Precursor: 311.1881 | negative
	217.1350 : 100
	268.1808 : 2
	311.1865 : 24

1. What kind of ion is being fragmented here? [M-H]-
2. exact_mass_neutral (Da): 312.1950
3. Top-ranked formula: C18H24N4O
4. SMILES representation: Cc1n[nH]cc1CNC(=O)NC(C)c1ccc2c(c1)CCCC2
5. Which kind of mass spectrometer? Bruker timsTOF Pro 2
6. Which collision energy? 20 eV
7. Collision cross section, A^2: 177.9
